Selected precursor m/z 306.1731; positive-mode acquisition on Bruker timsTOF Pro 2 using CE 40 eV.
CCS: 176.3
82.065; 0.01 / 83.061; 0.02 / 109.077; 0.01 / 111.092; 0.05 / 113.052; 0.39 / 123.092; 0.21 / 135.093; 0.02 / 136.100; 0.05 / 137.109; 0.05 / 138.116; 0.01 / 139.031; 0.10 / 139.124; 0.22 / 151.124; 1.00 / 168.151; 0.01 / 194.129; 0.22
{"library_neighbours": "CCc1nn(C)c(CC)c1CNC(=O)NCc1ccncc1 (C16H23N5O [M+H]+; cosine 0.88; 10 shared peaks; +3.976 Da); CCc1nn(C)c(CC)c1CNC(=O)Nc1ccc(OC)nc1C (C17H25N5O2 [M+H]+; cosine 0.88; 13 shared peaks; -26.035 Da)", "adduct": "[M+H]+", "formula": "C15H20FN5O", "fragments": "194.129 C10H16N3O+; 139.124 C8H15N2+; 113.052 C5H6FN2+", "name": "3-[(3,5-diethyl-1-methyl-1H-pyrazol-4-yl)methyl]-1-(3-fluoropyridin-4-yl)urea", "smiles": "CCc1nn(C)c(CC)c1CNC(=O)Nc1ccncc1F"}
